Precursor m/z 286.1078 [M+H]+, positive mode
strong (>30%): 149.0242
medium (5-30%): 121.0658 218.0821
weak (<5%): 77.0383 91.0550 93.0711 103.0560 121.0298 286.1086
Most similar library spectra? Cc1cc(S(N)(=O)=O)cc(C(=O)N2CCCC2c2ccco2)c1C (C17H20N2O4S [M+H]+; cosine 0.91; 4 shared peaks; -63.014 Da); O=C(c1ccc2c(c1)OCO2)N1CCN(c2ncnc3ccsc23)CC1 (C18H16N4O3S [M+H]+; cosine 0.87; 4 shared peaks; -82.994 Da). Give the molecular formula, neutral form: C16H15NO4. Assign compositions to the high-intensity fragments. 218.0821 C12H12NO3+; 149.0242 C8H5O3+; 121.0658 C8H9O+; 121.0298 C7H5O2+; 93.0711 C7H9+. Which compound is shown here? 4-[2-(furan-2-yl)pyrrolidine-1-carbonyl]benzoic acid. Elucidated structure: C1CCN(C(=O)c2ccc(C(=O)O)cc2)C1c1ccco1. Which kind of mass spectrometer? Bruker timsTOF Pro 2. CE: 20 eV. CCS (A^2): 235.0.
